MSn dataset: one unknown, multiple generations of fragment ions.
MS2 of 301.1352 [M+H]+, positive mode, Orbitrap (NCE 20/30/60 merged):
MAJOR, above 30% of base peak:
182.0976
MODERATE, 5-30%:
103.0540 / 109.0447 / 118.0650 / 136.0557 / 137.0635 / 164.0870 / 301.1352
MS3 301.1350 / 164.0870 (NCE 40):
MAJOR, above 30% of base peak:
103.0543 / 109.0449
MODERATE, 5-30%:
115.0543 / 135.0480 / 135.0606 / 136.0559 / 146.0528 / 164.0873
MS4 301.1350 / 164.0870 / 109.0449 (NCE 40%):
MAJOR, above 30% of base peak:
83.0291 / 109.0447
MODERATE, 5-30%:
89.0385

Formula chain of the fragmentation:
C17H18FN2O2+, minus C7H7NO2 gives C10H11FN+, minus C3H5N gives C7H6F+
{"formula": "C17H17FN2O2", "smiles": "O=C(Nc1ccccc1)N1CCOC(c2ccc(F)cc2)C1"}
